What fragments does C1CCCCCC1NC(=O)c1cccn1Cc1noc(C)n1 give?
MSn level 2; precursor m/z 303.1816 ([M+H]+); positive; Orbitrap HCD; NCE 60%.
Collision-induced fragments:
major (above 30% of base peak): [69.0444 [C3H5N2+]]
moderate (5-30%): [55.0539 [C4H7+], 80.0491 [C5H6N+], 105.0444 [C6H5N2+], 162.0661 [C8H8N3O+]]
minor (below 5%): [95.0600 [C5H7N2+], 106.0284 [C6H4NO+], 134.0234]
